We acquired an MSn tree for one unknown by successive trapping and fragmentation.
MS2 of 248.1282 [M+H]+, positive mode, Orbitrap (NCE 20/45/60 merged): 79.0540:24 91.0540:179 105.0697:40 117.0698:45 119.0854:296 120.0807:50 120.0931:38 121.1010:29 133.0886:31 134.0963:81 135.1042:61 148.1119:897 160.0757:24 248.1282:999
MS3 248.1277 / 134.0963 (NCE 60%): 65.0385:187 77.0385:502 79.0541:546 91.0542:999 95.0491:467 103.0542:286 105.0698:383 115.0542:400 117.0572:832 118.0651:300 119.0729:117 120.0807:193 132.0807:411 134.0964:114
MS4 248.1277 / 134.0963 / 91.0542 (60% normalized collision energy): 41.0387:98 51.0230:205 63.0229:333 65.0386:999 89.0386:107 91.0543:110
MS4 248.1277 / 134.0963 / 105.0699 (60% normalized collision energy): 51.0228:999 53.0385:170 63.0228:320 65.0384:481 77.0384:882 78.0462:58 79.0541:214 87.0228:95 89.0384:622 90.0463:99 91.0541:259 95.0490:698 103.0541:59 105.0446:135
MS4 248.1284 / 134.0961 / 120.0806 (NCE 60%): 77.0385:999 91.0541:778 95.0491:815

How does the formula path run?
C14H18NO3+, minus C5H6O3 gives C9H12N+, minus C2H5N gives C7H7+
C14H18NO3+, minus C5H6O3 gives C9H12N+, minus CH3N gives C8H9+
C14H18NO3+, minus C5H6O3 gives C9H12N+, minus CH2 gives C8H10N+
Q: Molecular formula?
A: C14H17NO3
Q: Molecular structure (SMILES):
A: Cc1cc(C)c(N2CC(C(=O)O)CC2=O)c(C)c1
